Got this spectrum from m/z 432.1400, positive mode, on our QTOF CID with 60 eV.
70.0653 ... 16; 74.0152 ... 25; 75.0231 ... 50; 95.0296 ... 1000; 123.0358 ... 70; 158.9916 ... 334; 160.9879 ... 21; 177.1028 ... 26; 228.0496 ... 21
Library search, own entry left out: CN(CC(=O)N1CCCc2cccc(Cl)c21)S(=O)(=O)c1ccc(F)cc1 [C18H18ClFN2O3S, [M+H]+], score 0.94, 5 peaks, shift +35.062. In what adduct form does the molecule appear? [M+H]+. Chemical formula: C21H22FN3O4S. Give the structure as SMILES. O=C(Nc1ccc(N2CCCC2=O)cc1)C1CCCN1S(=O)(=O)c1ccc(F)cc1.
